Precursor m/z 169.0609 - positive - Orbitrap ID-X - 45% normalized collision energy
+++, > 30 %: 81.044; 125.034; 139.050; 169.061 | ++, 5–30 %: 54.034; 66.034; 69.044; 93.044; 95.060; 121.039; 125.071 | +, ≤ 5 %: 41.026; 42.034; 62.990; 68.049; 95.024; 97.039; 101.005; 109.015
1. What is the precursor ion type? [M+H]+
2. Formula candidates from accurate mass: C7H8N2O3 (+0.8 ppm), C5H10F2N2S (+2.1 ppm)
3. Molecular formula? C7H8N2O3
4. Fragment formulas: 139.050 C6H7N2O2+, 125.034 C5H5N2O2+, 121.039 C6H5N2O+, 95.060 C5H7N2+, 81.044 C4H5N2+
5. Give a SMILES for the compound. O=C(O)c1cnc2n1CCOC2
